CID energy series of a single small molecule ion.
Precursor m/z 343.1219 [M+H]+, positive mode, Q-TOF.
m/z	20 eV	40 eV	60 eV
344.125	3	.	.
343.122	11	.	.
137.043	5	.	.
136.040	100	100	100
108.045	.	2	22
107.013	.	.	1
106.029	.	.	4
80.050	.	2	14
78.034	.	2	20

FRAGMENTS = 136.040 C7H6NO2+; 108.045 C6H6NO+; 80.050 C5H6N+; 78.034 C5H4N+
FORMULA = C19H19ClN2O2
SMILES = Cn1cccc(C(=O)N2CC3(CCCC3)c3cccc(Cl)c32)c1=O
